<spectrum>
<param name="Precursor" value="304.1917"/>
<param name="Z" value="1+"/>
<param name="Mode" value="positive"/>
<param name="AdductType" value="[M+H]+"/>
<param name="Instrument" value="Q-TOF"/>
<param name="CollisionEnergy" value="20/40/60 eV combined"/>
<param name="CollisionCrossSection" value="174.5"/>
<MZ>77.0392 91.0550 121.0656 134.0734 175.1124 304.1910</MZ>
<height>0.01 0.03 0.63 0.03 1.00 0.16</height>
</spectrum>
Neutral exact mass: 303.1834. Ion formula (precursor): C18H26NO3+. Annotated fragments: 175.1124 C12H15O+, 121.0656 C8H9O+, 91.0550 C7H7+. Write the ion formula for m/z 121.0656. C8H9O+. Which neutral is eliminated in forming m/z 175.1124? C6H11NO2. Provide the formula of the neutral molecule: C18H25NO3. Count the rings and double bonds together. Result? 7. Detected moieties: amide, methoxy, benzene ring. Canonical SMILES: COc1ccc(C2(C(=O)NCC3CCCO3)CCCC2)cc1. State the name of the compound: 1-(4-methoxyphenyl)-N-[(oxolan-2-yl)methyl]cyclopentane-1-carboxamide.
